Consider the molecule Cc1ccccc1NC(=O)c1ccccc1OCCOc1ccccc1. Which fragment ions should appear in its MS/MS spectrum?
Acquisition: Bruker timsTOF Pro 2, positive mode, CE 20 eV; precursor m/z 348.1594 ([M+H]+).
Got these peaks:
mz=91.0547 int=2 [C7H7+]
mz=95.0495 int=16 [C6H7O+]
mz=107.0493 int=2 [C7H7O+]
mz=119.0497 int=33 [C8H7O+]
mz=121.0653 int=10 [C8H9O+]
mz=123.0444 int=16 [C7H7O2+]
mz=134.0967 int=2
mz=147.0444 int=5 [C9H7O2+]
mz=228.1027 int=7 [C14H14NO2+]
mz=241.0866 int=100 [C15H13O3+]
mz=254.1178 int=5 [C16H16NO2+]
mz=348.1602 int=34 [C22H22NO3+]
